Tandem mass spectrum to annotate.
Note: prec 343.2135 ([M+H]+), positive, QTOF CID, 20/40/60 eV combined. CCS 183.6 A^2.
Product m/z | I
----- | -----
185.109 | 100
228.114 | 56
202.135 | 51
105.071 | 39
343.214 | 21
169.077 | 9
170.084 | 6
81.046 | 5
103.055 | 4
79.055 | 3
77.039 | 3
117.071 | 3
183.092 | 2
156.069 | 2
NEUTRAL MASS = 342.2056
FORMULA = C19H26N4O2
SMILES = O=C(NCc1nccn1CCc1ccccc1)NC1CCCCC1O
NAME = 1-(2-hydroxycyclohexyl)-3-{[1-(2-phenylethyl)-1H-imidazol-2-yl]methyl}urea
